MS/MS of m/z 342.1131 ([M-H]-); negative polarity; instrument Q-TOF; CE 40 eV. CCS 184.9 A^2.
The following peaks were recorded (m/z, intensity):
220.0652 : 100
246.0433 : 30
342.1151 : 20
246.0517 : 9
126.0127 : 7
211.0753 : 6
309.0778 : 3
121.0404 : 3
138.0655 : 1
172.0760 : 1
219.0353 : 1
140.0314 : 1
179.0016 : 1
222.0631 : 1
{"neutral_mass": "343.1200", "precursor_ion": "C17H17ClN5O-", "fragments": "309.0778 C16H12ClN5-; 246.0433 C12H9ClN3O-; 220.0652 C11H11ClN3-", "formula": "C17H18ClN5O", "rdbe": "11", "groups": "amide; benzene ring; pyrazole; aryl chloride", "smiles": "Cc1nn(-c2ccc(Cl)cc2)c(NC(=O)Cc2cnn(C)c2)c1C"}
